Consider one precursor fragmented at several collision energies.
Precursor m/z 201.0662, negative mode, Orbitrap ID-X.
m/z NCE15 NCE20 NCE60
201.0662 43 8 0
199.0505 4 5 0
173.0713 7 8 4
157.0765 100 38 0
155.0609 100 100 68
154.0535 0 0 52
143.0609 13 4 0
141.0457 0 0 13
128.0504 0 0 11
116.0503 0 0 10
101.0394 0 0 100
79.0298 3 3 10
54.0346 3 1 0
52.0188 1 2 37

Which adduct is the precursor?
[M-H]-
Proposed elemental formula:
C11H10N2O2
What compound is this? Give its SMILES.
n1c(-c2ccccc2)ccn1CC(=O)O
Molecule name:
(3-phenyl-1H-pyrazol-1-yl)acetic acid
